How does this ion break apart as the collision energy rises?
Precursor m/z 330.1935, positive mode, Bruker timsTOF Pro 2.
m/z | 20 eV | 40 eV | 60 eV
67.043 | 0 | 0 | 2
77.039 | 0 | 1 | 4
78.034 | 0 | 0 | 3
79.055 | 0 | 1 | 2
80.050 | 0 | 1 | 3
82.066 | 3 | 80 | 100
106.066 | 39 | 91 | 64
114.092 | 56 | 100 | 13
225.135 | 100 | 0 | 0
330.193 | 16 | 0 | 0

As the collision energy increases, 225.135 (C10H17N4O2+) gives way to 82.066 (C5H8N+) as the dominant ion.
adduct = [M+H]+
fragments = 225.135 C10H17N4O2+, 114.092 C6H12NO+, 106.066 C7H8N+, 82.066 C5H8N+
formula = C17H23N5O2
smiles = COC1CC(C(=O)Nc2ccn(CCc3ccncc3)n2)N(C)C1
